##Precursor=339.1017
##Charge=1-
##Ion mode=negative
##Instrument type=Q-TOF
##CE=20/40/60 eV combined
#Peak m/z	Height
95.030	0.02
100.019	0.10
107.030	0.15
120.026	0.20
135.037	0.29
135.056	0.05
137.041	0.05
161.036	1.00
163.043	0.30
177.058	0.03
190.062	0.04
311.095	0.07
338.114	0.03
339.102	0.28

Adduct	[M-H]-
Formula	C16H13FN6O2
Smiles	c1(NC(=O)Cn2nnc(-c3cccc(F)c3)n2)ccc(C(N)=O)cc1
